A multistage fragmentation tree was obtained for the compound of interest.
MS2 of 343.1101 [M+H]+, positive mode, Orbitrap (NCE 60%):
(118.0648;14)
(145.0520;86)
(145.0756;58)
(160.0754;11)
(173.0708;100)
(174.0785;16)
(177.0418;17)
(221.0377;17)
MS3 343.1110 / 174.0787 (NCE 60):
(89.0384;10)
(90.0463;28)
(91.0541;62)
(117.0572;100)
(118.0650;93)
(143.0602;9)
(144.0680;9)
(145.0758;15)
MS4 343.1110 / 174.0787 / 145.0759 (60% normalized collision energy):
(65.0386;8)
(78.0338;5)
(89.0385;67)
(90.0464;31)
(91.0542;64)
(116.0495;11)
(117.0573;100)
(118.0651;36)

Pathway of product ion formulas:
C18H19N2O3S+, minus C8H9O2S gives C10H10N2O+, minus CHO gives C9H9N2+
1. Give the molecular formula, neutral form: C18H18N2O3S
2. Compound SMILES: Cc1cccc(CS(=O)(=O)NCc2ccc(-c3ccco3)nc2)c1
